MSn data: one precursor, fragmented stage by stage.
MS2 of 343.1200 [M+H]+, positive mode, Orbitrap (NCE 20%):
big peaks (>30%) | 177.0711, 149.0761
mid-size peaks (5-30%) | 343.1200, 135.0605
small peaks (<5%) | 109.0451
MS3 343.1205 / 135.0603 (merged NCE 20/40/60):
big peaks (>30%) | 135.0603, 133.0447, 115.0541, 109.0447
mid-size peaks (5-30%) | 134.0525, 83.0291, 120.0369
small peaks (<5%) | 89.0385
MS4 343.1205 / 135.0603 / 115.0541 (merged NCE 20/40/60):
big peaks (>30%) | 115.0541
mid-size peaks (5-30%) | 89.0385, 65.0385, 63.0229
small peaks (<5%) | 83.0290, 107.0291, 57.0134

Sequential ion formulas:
C17H16FN4O3+, minus C8H8N4O3 gives C9H8F+, minus FH gives C9H7+
1. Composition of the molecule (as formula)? C17H15FN4O3
2. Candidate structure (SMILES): C1CC1(Cc1ccc(F)cc1)c1nc(-c2cn(C)c(=O)[nH]c2=O)no1
